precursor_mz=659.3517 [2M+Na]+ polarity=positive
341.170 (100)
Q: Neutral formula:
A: C15H22N6O2
Q: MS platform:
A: Bruker timsTOF Pro 2
Q: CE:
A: 20/40/60 eV combined
Q: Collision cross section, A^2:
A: 257.3
